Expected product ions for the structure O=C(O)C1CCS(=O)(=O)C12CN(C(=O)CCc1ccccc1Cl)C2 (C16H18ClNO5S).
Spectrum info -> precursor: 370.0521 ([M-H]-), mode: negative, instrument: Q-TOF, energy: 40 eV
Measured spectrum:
Peak m/z:
63.9627,64.9712,111.0433,125.0162,155.9877,160.0443,165.0115,260.0860
abundance:
1.00,0.71,0.10,0.17,0.14,0.37,0.77,0.24
CCS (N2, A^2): 180.0
